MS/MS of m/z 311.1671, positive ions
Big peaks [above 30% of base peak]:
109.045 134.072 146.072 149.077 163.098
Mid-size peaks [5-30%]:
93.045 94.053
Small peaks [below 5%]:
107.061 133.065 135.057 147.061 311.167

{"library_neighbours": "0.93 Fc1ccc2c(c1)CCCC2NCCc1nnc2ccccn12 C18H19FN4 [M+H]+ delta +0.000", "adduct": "[M+H]+", "candidate_formulas": "C18H19FN4 (+1.4 ppm), C14H24F2O5 (+2.1 ppm), C13H28ClN2O2P (+6.9 ppm); 28 CHNOPSFCl formulas within 10 ppm", "formula": "C18H19FN4", "precursor_ion": "C18H20FN4+", "fragments": "163.098 C8H11N4+; 149.077 C10H10F+; 146.072 C8H8N3+; 134.072 C7H8N3+; 109.045 C7H6F+", "groups": "secondary amine; benzene ring; pyridine; aryl fluoride", "smiles": "Fc1ccc2c(c1)C(NCCc1nnc3ccccn13)CCC2", "instrument": "Bruker timsTOF Pro 2", "collision_energy": "20/40/60 eV combined", "ccs": "237.7"}
